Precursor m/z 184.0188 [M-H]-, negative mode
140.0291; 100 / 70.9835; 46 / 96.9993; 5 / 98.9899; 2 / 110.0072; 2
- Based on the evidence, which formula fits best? C6H7N3O2S
- MS2 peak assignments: 140.0291 C5H6N3S-
- Deduced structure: O=C(O)C1CSc2cnnn2C1
- MS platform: Orbitrap ID-X
- Collision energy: NCE 20
